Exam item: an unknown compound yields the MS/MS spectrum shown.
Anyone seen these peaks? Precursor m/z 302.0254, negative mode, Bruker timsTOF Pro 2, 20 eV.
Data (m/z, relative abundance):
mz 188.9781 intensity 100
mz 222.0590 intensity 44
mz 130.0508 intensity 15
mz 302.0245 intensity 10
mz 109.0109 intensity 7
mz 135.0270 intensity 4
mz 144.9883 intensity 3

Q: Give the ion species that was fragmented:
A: [M-H]-
Q: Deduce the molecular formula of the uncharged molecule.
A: C12H14ClNO4S
Q: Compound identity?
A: 4-[3-(5-chlorothiophen-2-yl)propanoyl]morpholine-3-carboxylic acid
Q: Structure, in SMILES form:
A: C1COCC(C(=O)O)N1C(=O)CCc1ccc(Cl)s1
